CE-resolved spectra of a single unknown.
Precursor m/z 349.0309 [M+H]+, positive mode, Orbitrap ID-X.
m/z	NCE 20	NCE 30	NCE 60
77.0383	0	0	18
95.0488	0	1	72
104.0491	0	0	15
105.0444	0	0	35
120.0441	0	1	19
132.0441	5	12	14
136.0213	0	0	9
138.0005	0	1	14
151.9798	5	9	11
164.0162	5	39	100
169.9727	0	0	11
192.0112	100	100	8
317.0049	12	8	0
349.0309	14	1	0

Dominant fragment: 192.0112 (C9H6NO2S+) at low energy, 164.0162 (C8H6NOS+) at high energy.
formula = C15H12N2O4S2
smiles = c12ccccc1oc(SCC(=O)Nc1ccsc1C(=O)OC)n2
